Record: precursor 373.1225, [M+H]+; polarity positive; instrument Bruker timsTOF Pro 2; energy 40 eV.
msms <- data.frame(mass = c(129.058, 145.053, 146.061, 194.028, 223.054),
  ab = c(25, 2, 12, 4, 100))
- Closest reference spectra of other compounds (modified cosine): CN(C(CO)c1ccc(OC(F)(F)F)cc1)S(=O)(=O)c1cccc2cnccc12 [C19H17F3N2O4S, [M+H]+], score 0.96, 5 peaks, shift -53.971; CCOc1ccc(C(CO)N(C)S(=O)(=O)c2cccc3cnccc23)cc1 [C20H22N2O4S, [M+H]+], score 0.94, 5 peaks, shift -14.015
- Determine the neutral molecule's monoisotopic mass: 372.1144
- Give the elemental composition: C19H20N2O4S
- Calculated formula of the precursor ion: C19H21N2O4S+
- For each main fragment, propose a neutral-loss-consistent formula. 194.028 C9H8NO2S+; 146.061 C9H8NO+; 129.058 C9H7N+
- m/z 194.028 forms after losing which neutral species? C10H13NO2
- Compound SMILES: COc1ccc(C(CO)N(C)S(=O)(=O)c2cccc3cnccc23)cc1
